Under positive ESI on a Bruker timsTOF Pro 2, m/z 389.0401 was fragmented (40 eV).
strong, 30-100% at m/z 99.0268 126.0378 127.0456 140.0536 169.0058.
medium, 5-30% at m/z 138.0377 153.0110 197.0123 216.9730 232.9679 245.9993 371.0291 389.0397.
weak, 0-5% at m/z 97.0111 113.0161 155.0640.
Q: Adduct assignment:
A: [M+H]+
Q: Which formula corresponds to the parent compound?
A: C15H17ClN2O4S2
Q: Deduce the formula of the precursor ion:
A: C15H18ClN2O4S2+
Q: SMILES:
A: Cc1nc(C)c(CCNS(=O)(=O)c2cc(C)c(Cl)c(C(=O)O)c2)s1
